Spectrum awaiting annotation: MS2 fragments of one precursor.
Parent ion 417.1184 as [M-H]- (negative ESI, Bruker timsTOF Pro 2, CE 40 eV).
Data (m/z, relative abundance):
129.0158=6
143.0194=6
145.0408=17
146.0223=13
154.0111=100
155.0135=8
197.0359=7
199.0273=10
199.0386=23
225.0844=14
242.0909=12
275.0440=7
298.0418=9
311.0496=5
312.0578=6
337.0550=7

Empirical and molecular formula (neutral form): C20H17F3N4O3. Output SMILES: CCCN(CC(=O)Nc1ccc(F)c(F)c1F)C(=O)c1n[nH]c(=O)c2ccccc12.
